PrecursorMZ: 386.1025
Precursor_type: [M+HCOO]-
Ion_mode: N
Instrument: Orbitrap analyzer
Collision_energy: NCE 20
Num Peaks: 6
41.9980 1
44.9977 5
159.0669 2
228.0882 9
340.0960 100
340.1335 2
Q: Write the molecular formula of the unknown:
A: C17H16ClN5O
Q: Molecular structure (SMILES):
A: O=C(NCCNc1cc(-n2cccc2)ncn1)c1ccccc1Cl
